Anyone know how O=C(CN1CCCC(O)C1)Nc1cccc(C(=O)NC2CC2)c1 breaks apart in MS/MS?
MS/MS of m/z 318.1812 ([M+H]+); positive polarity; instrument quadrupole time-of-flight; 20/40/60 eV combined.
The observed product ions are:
high: 96.081, 114.092, 318.181
mid: 84.081, 261.124, 300.170
CCS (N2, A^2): 176.9
